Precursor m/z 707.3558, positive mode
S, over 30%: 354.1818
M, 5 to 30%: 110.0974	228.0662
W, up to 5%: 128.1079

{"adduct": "[2M+H]+", "neutral_mass": "353.1739", "formula": "C20H23N3O3", "rdbe": "11", "smiles": "Cc1ccc(C(=O)NC2CN3CCC2CC3)cc1NC(=O)c1ccco1", "name": "N-[5-({1-azabicyclo[2.2.2]octan-3-yl}carbamoyl)-2-methylphenyl]furan-2-carboxamide", "instrument": "Bruker timsTOF Pro 2", "collision_energy": "60 eV", "ccs": "270.9"}
